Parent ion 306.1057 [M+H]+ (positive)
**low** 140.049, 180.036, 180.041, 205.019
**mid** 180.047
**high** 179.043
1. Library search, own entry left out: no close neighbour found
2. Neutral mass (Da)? 305.0987
3. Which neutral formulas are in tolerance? C10H11N9O3 (-0.2 ppm), C12H14F3N3O3 (-1.0 ppm), C10H19N5O2S2 (+1.3 ppm), C13H18F2NO3P (-2.7 ppm); 44 CHNOPSFCl formulas within 10 ppm
4. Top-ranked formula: C12H14F3N3O3
5. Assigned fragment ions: 179.043 C6H6F3N2O+
6. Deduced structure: O=C(Nc1cc(C(F)(F)F)c[nH]c1=O)NC1CCOCC1
7. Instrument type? Bruker timsTOF Pro 2
8. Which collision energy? 20 eV
9. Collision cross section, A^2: 167.9
